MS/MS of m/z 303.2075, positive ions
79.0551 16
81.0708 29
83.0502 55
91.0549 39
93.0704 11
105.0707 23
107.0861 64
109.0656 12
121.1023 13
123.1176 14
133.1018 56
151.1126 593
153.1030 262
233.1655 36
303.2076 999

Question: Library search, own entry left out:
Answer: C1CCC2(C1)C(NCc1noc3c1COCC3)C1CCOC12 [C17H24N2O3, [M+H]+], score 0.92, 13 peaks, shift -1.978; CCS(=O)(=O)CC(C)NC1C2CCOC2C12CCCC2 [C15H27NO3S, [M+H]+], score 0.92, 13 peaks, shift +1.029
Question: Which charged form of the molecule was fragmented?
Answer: [M+H]+
Question: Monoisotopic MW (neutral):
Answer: 302.1994
Question: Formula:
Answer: C18H26N2O2
Question: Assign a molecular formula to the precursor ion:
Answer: C18H27N2O2+
Question: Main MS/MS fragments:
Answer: 153.1030 C8H13N2O+; 151.1126 C10H15O+; 107.0861 C8H11+
Question: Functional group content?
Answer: secondary amine
Question: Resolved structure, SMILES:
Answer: c12onc(CNC3C4CCOC4C34CCCC4)c1CCCC2
Question: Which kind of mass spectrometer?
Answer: Bruker timsTOF Pro 2
Question: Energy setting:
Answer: 20 eV
Question: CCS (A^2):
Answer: 176.8
